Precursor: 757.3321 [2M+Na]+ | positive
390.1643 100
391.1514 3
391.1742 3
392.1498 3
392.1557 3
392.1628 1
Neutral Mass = 367.1718
Formula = C21H25N3OS
Instrument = Bruker timsTOF Pro 2
Collision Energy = 40 eV
Ccs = 274.3
